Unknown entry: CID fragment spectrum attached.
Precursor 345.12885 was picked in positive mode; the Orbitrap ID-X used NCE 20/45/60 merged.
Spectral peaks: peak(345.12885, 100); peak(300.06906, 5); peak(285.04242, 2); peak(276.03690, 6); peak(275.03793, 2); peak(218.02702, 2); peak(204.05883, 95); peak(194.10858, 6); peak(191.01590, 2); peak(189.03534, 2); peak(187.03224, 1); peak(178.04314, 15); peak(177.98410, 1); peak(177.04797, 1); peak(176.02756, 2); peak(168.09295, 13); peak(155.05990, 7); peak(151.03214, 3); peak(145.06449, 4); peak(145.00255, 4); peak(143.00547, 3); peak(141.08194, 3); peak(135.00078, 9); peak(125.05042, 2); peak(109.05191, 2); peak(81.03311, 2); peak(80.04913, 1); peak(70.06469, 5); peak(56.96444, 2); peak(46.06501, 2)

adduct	[M+H]+
precursor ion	C16H18FN6S+
fragments	204.05883 C10H10N3S+; 194.10858 C10H13FN3+; 178.04314 C8H8N3S+; 168.09295 C8H11FN3+; 135.00078 C6H3N2S+
formula	C16H17FN6S
smiles	Cc1nc(C)c(F)c(N2CCN(c3ncnc4sccc34)CC2)n1
